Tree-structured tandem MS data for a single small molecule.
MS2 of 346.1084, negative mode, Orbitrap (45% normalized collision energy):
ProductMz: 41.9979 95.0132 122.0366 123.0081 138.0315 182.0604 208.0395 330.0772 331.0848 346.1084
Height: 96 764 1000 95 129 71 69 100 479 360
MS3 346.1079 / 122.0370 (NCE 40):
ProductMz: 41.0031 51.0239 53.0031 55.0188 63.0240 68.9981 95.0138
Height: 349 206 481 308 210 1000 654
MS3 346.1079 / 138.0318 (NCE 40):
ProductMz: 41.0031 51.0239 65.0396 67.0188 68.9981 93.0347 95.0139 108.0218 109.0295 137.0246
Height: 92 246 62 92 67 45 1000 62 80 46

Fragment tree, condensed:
C21H16NO4-, minus C14H10NO2 gives C7H6O2-
{"adduct": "[M-H]-", "formula": "C21H17NO4", "smiles": "COc1cc(OC)cc(C(=O)Nc2ccc3c(c2)oc2ccccc23)c1"}
